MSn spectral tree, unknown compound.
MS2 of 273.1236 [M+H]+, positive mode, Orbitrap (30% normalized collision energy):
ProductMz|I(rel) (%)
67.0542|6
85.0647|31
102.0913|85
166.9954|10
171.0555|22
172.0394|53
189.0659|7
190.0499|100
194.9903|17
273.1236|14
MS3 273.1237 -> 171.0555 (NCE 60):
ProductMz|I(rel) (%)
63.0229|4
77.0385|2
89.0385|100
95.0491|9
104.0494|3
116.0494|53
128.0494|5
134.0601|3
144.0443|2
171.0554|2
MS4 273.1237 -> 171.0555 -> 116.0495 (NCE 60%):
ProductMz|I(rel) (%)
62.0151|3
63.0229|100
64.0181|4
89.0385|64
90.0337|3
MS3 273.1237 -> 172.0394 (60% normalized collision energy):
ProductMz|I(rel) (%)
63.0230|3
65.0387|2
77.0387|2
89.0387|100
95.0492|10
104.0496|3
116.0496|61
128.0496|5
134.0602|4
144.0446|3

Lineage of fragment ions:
C15H17N2O3+ -(C5H10O2)-> C10H7N2O+ -(C2HNO)-> C8H6N+
C15H17N2O3+ -(C5H11NO)-> C10H6NO2+
1. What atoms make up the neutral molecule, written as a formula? C15H16N2O3
2. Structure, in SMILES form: O=C(NCC1CCCO1)c1c[nH]c2ccccc2c1=O
